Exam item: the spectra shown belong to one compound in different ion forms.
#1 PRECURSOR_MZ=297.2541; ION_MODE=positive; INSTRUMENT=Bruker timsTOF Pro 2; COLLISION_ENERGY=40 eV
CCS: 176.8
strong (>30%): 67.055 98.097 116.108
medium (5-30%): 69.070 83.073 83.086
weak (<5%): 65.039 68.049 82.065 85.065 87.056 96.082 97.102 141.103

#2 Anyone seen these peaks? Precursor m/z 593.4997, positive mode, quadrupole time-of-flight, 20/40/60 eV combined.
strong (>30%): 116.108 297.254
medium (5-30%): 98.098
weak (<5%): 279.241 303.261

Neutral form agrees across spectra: 296.2468 from 297.2541 as [M+H]+, 296.2462 from 593.4997 as [2M+H]+.
{"formula": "C17H32N2O2", "fragments": "from the [M+H]+ precursor, 116.108 C6H14NO+, 98.097 C6H12N+, 83.086 C6H11+, 83.073 C5H9N+, 67.055 C5H7+", "smiles": "C(NC(=O)N(C)CC1CC(O)C1)C1(CC(C)C)CCCC1"}
